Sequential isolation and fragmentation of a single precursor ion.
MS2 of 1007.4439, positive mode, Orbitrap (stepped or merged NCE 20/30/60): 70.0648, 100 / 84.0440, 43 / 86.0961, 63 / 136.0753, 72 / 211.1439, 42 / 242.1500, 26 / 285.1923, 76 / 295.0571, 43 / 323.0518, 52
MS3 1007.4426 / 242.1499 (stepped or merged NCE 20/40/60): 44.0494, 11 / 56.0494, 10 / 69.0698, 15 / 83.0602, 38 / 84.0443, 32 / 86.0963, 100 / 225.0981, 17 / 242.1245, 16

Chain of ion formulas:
C43H67N12O12S2+, minus C32H47N9O9S2 gives C11H20N3O3+
- Adduct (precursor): [M+H]+
- Molecular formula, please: C43H66N12O12S2
- Structural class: Organic acids and derivatives > Carboxylic acids and derivatives > Amino acids, peptides, and analogues
- Resolved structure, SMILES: CCC(C)C1NC(=O)C(Cc2ccc(O)cc2)NC(=O)C(N)CSSCC(C(=O)N2CCCC2C(=O)NC(CC(C)C)C(=O)NCC(N)=O)NC(=O)C(CC(N)=O)NC(=O)C(CCC(N)=O)NC1=O
- Name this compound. oxystin
- Where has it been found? Oxystelma esculentum
